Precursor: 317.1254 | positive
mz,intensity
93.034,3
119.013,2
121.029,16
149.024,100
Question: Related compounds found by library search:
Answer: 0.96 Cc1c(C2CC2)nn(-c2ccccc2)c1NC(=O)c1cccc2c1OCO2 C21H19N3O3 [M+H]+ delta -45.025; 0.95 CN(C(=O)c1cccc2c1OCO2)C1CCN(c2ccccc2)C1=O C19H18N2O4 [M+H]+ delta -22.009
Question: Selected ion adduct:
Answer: [M+H]+
Question: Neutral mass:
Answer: 316.1172
Question: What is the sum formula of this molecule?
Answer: C15H16N4O4
Question: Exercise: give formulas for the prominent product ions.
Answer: 149.024 C8H5O3+, 121.029 C7H5O2+, 93.034 C6H5O+
Question: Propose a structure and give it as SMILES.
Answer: Cn1ncnc1C1COCCN1C(=O)c1cccc2c1OCO2
Question: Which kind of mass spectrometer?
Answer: Bruker timsTOF Pro 2
Question: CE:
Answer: 60 eV
Question: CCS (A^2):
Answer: 168.8
